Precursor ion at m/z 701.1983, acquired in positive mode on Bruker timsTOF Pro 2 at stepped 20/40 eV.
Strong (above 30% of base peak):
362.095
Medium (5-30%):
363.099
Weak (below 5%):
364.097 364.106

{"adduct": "[2M+Na]+", "neutral_mass": "339.1053", "formula": "C15H18FN3O3S", "rdbe": "8"}
